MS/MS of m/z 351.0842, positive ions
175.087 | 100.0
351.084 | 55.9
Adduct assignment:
[M+H]+
Which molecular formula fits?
C16H18N2O3S2
Assigned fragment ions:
175.087 C10H11N2O+
What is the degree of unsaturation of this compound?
9
Substructures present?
lactam, aniline nitrogen, sulfonamide, benzene ring, thiophene
Enter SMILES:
CCc1ccc(S(=O)(=O)Nc2ccc(N3CCCC3=O)cc2)s1
MS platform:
Bruker timsTOF Pro 2
CE:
20 eV
CCS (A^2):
187.8
